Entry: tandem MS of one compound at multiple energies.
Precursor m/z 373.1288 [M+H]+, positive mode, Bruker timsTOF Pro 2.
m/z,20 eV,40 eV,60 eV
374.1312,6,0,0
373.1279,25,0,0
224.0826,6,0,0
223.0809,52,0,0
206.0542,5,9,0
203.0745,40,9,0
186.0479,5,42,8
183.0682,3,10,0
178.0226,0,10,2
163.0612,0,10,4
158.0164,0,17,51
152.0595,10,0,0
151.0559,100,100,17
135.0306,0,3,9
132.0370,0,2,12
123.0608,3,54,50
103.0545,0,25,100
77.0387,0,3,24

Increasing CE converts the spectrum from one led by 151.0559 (C9H8FO+) to one led by 103.0545 (C8H7+).
What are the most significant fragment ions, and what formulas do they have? 183.0682 C7H8FN4O+, 158.0164 C5H2F2N3O+, 151.0559 C9H8FO+, 132.0370 C4H4F2N3+, 123.0608 C8H8F+, 103.0545 C8H7+, 77.0387 C6H5+
Based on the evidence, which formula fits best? C16H16F4N4O2
Write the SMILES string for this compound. O=C(Nc1cnn(CC)c1C(F)(F)F)NC1CCOc2c(F)cccc21
